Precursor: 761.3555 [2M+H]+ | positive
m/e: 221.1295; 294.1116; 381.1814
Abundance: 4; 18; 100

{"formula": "C22H24N2O4", "fragments": "381.1814 C22H25N2O4+; 294.1116 C18H16NO3+; 221.1295 C12H17N2O2+", "smiles": "Cc1c(NC(=O)C2COc3ccccc3C2)cccc1C(=O)N1CCOCC1", "instrument": "Bruker timsTOF Pro 2", "collision_energy": "40 eV", "ccs": "269.8"}
